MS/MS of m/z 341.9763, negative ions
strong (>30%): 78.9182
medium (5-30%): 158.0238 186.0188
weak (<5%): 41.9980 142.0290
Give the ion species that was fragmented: [M-H]-
Computed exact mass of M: 342.9844
Which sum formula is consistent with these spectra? C16H10BrNO3
What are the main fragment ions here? 186.0188 C10H4NO3-, 158.0238 C9H4NO2-, 78.9182 Br-, 41.9980 CNO-
Inferred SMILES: O=C(Nc1ccc2oc(=O)ccc2c1)c1cccc(Br)c1
Instrument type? Orbitrap ID-X
CE: NCE 60
